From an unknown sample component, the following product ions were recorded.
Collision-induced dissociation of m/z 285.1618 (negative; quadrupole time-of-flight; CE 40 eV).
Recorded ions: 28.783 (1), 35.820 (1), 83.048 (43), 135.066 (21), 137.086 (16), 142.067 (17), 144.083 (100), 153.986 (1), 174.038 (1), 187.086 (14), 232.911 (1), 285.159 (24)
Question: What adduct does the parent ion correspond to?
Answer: [M-H]-
Question: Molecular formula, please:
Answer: C17H22N2O2
Question: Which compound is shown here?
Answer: N-{[(1S,2R)-2-hydroxycyclopentyl]methyl}-2-(4-methyl-1H-indol-3-yl)acetamide
Question: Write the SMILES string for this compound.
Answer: [nH]1cc(CC(=O)NCC2CCCC2O)c2c(C)cccc12
